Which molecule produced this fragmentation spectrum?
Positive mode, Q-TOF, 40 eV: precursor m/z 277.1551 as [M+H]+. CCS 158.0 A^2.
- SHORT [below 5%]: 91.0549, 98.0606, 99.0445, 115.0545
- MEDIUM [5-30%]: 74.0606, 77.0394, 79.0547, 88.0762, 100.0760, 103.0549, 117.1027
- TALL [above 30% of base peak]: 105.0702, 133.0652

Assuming [M+H]+, subtracting the adduct gives 277.1551 - 1.0073 = 276.1478 Da for the neutral.
The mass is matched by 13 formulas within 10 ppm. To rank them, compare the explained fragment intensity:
C15H20N2O3 +1.6 ppm, 98%
C8H17FN8O2 +7.1 ppm, 96%
C9H21N6O2P +5.3 ppm, 64%
C8H20N8OS -0.9 ppm, 59%
Taking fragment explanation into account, C15H20N2O3 ranks highest (+1.6 ppm; RDBE 7).
Fragment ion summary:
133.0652 C9H9O+, loss of C6H12N2O2
117.1027 C5H13N2O+, loss of C10H8O2
105.0702 C8H9+, loss of C7H12N2O3
100.0760 C5H10NO+, loss of C10H11NO2; methylene-morpholinium
88.0762 C4H10NO+, loss of C11H11NO2
Structure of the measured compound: 1-[4-(3,4-dihydro-2H-1-benzopyran-3-carbonyl)morpholin-2-yl]methanamine, C15H20N2O3, C(=O)(C1COc2ccccc2C1)N1CCOC(CN)C1.
